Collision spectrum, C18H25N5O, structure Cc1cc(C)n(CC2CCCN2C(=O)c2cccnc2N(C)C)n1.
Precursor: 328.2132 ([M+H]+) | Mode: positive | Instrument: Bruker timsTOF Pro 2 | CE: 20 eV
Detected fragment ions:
Mass: 149.072 328.213 232.145 206.130
Relative: 1000 663 336 78
assignment: [C8H9N2O+] [C18H26N5O+] [C13H18N3O+] [C11H16N3O+]
Collision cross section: 175.7
